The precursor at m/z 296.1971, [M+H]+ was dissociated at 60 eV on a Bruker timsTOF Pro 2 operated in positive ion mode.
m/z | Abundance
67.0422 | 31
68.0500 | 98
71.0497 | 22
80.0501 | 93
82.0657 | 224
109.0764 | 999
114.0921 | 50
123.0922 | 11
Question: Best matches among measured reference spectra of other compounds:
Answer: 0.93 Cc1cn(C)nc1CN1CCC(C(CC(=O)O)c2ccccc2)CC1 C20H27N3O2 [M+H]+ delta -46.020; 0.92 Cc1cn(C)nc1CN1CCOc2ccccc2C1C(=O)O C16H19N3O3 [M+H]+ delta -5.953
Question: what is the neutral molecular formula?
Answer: C15H25N3O3
Question: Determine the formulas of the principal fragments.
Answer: 114.0921 C6H12NO+, 109.0764 C6H9N2+, 82.0657 C5H8N+, 80.0501 C5H6N+, 68.0500 C4H6N+, 67.0422 C4H5N+
Question: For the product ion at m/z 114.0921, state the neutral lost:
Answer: C9H14N2O2
Question: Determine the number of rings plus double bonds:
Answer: 5
Question: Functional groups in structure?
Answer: amide; methoxy; pyrrolidine; pyrazole
Question: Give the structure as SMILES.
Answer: COCC1CC(OC)CN1C(=O)CCc1c(C)n[nH]c1C
